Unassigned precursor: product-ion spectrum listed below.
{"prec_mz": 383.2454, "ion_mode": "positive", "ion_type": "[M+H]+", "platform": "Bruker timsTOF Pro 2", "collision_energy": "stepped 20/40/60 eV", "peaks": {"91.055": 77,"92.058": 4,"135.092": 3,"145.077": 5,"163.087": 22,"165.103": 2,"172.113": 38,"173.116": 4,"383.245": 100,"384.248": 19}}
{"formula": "C22H30N4O2", "smiles": "Cc1ncc(C(=O)N(C)CC2(O)CCN(Cc3ccccc3)C2)c(C(C)C)n1"}
